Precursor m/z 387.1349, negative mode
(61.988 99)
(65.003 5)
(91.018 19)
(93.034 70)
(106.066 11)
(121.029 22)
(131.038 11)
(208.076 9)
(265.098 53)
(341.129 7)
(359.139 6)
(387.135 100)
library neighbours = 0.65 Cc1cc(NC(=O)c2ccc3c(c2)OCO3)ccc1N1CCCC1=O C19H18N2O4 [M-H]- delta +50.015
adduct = [M-H]-
candidate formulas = C23H20N2O4 (-0.3 ppm), C15H22ClFN6O3 (-1.1 ppm), C17H21N6O3P (+2.3 ppm), C24H16N6 (-3.8 ppm), C17H31Cl2FO2S (+4.1 ppm); 66 CHNOPSFCl formulas within 5 ppm
formula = C23H20N2O4
fragments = 341.129 C22H17N2O2-; 265.098 C16H13N2O2-; 208.076 C14H10NO-; 131.038 C8H5NO-; 121.029 C7H5O2-; 106.066 C7H8N-; 93.034 C6H5O-; 91.018 C6H3O-
smiles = Cc1ccc(C(=O)N(C)c2ccccc2)cc1NC(=O)c1ccc2c(c1)OCO2
instrument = Orbitrap ID-X, MSn scans merged into one pseudo-MS2
collision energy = stepped or merged NCE 20/40/45/60
